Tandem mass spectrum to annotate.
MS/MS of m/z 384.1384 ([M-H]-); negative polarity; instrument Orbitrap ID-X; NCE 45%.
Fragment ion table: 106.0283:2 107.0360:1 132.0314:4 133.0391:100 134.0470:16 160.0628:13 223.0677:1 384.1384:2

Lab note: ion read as [M-H]-, so M = 384.1384 + 1.0073 = 385.1457 Da.
Taking C21H16FN7 from the 51 candidates at 5 ppm (+1.4 ppm error, RDBE 17).
Assign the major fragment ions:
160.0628 C7H6N5-, loss of C14H9FN2
134.0470 C5H4N5-, loss of C16H11FN2; deprotonated adenine
133.0391 C5H3N5-, loss of C16H12FN2
132.0314 C5H2N5-, loss of C16H13FN2
Proposed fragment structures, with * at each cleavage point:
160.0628 *C(C)Nc1ncnc2nc[nH]c12
134.0470 *Nc1ncnc2nc[nH]c12
133.0391 *Nc1ncnc2nc[nH]c12
132.0314 *Nc1ncnc2nc[nH]c12
So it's n1ccccc1-c1nc2cc(F)ccc2cc1C(C)Nc1ncnc2nc[nH]c12, which fits C21H16FN7.
Closely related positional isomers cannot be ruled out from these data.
